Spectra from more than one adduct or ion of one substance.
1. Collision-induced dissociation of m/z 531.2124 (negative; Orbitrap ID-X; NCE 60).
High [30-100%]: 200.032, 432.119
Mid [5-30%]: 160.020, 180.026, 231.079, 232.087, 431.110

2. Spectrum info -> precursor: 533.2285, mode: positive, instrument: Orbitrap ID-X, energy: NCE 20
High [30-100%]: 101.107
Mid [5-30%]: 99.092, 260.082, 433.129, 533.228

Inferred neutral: 532.2197 from 531.2124 as [M-H]-; 532.2212 from 533.2285 as [M+H]+
{"formula": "C29H27F3N6O", "fragments": "from the [M-H]- precursor, 232.087 C15H10N3-", "smiles": "Cc1ccc(C(=O)Nc2ccc(CN3CCN(C)CC3)c(C(F)(F)F)c2)cc1C#Cc1cnc2ccnn2c1"}
